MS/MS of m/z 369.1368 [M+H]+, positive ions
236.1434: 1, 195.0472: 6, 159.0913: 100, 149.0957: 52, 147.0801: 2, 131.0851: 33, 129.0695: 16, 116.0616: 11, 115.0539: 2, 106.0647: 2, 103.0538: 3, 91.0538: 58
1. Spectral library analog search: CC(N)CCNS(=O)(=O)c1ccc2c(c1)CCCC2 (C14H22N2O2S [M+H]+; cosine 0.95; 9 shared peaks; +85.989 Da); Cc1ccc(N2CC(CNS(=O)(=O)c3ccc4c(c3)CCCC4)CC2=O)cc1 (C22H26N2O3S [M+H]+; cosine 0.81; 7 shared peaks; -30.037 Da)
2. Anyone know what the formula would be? C19H20N4O2S
3. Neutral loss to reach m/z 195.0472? C9H10N4
4. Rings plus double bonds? 12
5. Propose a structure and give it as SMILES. O=S(=O)(Nc1ccc(Cn2cncn2)cc1)c1ccc2c(c1)CCCC2
6. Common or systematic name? N-{4-[(1H-1,2,4-TRIAZOL-1-YL)METHYL]PHENYL}-5,6,7,8-TETRAHYDRONAPHTHALENE-2-SULFONAMIDE
7. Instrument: Orbitrap ID-X
8. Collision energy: NCE 60%
